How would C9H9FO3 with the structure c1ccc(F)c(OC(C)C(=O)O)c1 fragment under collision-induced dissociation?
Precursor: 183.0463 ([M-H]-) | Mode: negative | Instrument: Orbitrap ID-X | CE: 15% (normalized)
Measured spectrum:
strong (>30%): 111.0246 [C6H4FO-]
medium (5-30%): 71.0133 [C3H3O2-] 135.0445 [C8H7O2-]
weak (<5%): 139.0558 [C8H8FO-] 163.0393 [C9H7O3-] 183.0454 [C9H8FO3-]
